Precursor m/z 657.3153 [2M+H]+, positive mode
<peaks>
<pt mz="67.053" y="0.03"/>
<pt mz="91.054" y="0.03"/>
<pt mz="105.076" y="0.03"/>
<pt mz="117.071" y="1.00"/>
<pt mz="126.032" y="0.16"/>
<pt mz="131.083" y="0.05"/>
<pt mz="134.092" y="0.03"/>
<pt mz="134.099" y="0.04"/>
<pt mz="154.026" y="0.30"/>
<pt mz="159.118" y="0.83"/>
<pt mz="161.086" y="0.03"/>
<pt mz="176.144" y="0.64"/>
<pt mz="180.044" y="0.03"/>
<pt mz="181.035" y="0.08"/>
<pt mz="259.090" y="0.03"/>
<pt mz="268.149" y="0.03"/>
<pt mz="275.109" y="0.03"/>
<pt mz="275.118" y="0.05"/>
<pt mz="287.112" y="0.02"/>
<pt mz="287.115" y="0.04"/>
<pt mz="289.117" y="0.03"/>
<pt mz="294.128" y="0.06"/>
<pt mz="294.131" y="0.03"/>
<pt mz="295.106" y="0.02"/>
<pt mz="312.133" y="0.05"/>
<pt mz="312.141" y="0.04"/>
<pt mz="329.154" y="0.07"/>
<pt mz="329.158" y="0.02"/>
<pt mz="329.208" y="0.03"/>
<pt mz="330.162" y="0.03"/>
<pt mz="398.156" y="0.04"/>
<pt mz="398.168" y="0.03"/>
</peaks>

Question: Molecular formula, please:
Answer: C17H20N4O3
Question: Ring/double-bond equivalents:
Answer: 10
Question: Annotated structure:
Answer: CCCC1c2ccccc2CCN1C(=O)c1[nH]c(=O)[nH]c(=O)c1N
Question: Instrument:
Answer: Bruker timsTOF Pro 2
Question: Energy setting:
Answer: 60 eV
Question: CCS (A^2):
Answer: 263.2
